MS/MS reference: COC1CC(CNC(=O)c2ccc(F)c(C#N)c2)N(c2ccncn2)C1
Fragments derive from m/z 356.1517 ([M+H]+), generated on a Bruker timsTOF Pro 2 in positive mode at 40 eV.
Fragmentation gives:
Peak m/z	RA	label
82.0658	0.09	C5H8N+
96.0564	0.09
108.0565	0.13
120.0567	0.24
121.0642	0.21
122.0723	0.08
133.0769	0.06
134.0731	0.10
137.0592	0.21
148.0203	0.78	C8H3FNO+
149.0955	0.09
152.0829	0.31
160.0881	1.00
192.1147	0.29
324.1256	0.07	C17H15FN5O+
356.1526	0.27	C18H19FN5O2+
